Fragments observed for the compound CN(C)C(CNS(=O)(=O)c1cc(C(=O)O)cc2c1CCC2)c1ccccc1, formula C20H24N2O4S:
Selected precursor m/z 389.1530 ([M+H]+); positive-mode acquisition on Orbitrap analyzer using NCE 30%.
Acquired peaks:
+++ (>30%) at m/z 179.0704,119.0730,46.0652,344.0956.
++ (5-30%) at m/z 225.0221,161.0599,189.0661,118.0652.
